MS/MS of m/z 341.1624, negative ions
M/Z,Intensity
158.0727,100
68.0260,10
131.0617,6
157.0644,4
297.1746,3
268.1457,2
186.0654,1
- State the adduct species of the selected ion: [M-H]-
- Neutral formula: C18H22N4O3
- What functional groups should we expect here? carboxylic acid, amide, benzene ring
- Can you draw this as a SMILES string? Cc1cc(C(=O)N2CCCC(CC(=O)O)CC2)ccc1-n1cncn1
- What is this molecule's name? 2-{1-[3-methyl-4-(1H-1,2,4-triazol-1-yl)benzoyl]azepan-4-yl}acetic acid
- Instrument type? Bruker timsTOF Pro 2
- Which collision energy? 40 eV
- CCS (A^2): 186.1
